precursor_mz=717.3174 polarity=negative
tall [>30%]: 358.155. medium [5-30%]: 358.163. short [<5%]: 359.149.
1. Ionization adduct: [2M-H]-
2. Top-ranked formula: C22H21N3O2
3. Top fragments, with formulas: 358.155 C22H20N3O2-
4. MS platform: Bruker timsTOF Pro 2
5. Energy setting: 40 eV
6. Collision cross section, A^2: 264.5
